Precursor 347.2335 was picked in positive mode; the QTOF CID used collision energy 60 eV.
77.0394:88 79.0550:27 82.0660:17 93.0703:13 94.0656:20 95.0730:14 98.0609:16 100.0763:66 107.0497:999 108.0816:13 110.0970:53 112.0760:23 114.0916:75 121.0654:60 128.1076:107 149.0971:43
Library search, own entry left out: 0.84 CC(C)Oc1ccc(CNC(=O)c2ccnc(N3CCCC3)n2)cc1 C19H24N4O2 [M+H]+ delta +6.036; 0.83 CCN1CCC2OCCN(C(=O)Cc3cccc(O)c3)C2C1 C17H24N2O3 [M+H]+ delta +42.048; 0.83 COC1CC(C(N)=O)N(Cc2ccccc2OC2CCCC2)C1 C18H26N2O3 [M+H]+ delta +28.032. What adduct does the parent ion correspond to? [M+H]+. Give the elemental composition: C20H30N2O3. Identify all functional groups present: amide; phenol; tertiary amine; benzene ring; piperidine; morpholine. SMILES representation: CN1CCC2(CC1)CN(C(=O)C(C)(C)Cc1ccc(O)cc1)CCO2.
